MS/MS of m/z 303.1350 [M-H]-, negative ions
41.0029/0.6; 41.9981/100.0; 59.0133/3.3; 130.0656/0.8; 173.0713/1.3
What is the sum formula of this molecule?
C16H20N2O4
Major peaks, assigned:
59.0133 C2H3O2-, 41.9981 CNO-
Structure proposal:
COCC(C)(CC(=O)O)NC(=O)c1cccc2c1ccn2C
Instrument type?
Orbitrap ID-X
Which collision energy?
NCE 60%
